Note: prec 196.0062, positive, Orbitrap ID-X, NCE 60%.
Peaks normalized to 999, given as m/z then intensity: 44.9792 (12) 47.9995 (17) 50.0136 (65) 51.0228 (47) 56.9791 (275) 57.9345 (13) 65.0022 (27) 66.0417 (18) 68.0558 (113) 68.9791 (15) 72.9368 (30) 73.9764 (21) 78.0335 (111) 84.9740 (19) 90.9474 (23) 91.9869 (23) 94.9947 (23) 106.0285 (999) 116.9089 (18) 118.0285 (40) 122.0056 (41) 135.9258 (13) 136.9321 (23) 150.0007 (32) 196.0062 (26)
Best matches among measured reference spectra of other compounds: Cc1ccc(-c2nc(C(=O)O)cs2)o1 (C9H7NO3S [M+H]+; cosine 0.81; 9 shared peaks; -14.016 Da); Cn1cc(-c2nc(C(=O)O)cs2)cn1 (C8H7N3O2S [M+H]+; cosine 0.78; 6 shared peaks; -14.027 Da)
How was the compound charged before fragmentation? [M+H]+
Chemical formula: C8H5NO3S
Exercise: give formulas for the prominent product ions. 150.0007 C7H4NOS+; 122.0056 C6H4NS+; 51.0228 C4H3+
Translate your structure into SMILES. O=C(O)c1csc(-c2ccco2)n1
